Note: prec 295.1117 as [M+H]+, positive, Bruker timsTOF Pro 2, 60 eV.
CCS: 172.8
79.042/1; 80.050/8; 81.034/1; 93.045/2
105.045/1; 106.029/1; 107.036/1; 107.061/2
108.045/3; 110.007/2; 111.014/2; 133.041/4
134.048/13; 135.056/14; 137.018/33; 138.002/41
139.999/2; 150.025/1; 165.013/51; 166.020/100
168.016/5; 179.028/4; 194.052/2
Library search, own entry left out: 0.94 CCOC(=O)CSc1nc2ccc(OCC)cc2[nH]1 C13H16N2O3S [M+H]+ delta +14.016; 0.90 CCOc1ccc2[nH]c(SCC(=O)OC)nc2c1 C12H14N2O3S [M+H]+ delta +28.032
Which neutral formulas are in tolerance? C14H16ClFN4 (-1.1 ppm), C14H18N2O3S (+2.1 ppm), C17H14F4 (+4.3 ppm), C10H17F2N4O2P (-4.4 ppm), C14H18F4S (-7.2 ppm); 37 CHNOPSFCl formulas within 10 ppm
Provide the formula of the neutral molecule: C14H18N2O3S
Major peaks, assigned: 166.020 C7H6N2OS+; 165.013 C7H5N2OS+; 137.018 C6H5N2S+; 135.056 C7H7N2O+; 134.048 C7H6N2O+
The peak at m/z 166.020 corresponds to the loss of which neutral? C7H13O2
Q: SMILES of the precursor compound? CCOc1ccc2nc(SCC(=O)OC(C)C)[nH]c2c1
